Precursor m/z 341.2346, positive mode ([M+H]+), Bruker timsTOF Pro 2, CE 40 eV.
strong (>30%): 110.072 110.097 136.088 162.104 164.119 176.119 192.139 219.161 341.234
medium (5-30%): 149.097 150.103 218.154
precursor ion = C20H29N4O+
fragments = 219.161 C12H19N4+, 192.139 C12H18NO+, 176.119 C10H14N3+, 164.119 C9H14N3+, 162.104 C9H12N3+, 136.088 C7H10N3+, 110.097 C7H12N+, 110.072 C5H8N3+
formula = C20H28N4O
smiles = Cc1ccc(C)c(OCCN2CCCC(c3nnc4n3CCC4)C2)c1
